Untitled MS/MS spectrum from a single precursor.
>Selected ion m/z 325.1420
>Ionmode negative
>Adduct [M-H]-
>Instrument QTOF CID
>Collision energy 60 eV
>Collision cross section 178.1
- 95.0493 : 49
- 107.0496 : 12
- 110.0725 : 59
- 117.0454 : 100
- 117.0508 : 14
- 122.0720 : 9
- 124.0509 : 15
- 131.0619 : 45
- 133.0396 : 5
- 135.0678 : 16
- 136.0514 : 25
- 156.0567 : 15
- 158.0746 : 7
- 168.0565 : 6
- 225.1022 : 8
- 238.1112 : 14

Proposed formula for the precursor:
C16H17N6O2-
Fragment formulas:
238.1112 C13H12N5-; 156.0567 C9H6N3-; 136.0514 C6H6N3O-; 135.0678 C6H7N4-; 131.0619 C8H7N2-; 124.0509 C5H6N3O-; 117.0454 C7H5N2-; 110.0725 C5H8N3-
Write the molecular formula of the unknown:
C16H18N6O2
Report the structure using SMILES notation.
CCc1n[nH]c(C2CN(C(=O)c3ccc(C#N)c(C)n3)CCO2)n1
